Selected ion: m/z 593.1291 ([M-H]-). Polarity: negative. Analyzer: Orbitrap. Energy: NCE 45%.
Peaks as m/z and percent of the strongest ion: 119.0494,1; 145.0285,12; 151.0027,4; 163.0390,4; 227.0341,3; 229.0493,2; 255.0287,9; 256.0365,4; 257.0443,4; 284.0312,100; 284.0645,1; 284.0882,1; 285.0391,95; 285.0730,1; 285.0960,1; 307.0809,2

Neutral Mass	594.1373
Candidate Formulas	C19H28F2N2O17 (+1.3 ppm), C18H32ClF5N4O6S2 (-1.4 ppm), C30H26O13 (-1.6 ppm), C21H24F5N8O3PS (+2.3 ppm), C19H28ClF4N6O7P (-3.0 ppm); 473 CHNOPSFCl formulas within 5 ppm
Formula	C30H26O13
Fragments	285.0391 C15H9O6-, 284.0312 C15H8O6-, 145.0285 C9H5O2-
Np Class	Shikimates and Phenylpropanoids; Flavonoids
Smiles	O=C(C=Cc1ccc(O)cc1)OCC1OC(Oc2c(-c3ccc(O)cc3)oc3cc(O)cc(O)c3c2=O)C(O)C(O)C1O
Name	Tiliroside
Reported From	Quercus ilex, Phlomoides spectabilis, Pteridium aquilinum, Platanus orientalis, among others
